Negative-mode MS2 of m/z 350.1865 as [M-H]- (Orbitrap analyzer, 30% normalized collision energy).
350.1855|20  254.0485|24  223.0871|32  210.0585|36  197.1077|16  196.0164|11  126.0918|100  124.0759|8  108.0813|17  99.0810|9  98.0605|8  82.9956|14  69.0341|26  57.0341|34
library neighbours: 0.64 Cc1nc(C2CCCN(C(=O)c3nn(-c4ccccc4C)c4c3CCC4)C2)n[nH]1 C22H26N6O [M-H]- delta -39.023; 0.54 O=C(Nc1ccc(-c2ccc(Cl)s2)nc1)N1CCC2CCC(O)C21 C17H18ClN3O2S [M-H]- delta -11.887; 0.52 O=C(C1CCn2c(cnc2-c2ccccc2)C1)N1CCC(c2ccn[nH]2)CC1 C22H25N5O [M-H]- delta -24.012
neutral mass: 351.1947
candidate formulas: C18H29ClF3N (-0.8 ppm), C14H22FN9O (+1.8 ppm), C21H25N3O2 (-2.6 ppm), C14H30FN5S2 (+3.2 ppm), C19H24F3N3 (+4.4 ppm); 15 CHNOPSFCl formulas within 5 ppm
formula: C21H25N3O2
precursor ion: C21H24N3O2-
smiles: Cc1ccc(Cc2ccccn2)cc1NC(=O)N1CCOC2(CCC2)C1
